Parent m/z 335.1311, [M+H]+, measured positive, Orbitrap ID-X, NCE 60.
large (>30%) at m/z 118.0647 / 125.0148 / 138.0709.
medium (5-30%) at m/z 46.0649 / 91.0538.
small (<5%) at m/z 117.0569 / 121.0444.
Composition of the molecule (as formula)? C18H20ClFN2O. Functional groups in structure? amide; tertiary amine; benzene ring; aryl fluoride; aryl chloride. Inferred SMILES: CN(C)C(CNC(=O)Cc1ccc(Cl)cc1)c1ccc(F)cc1.
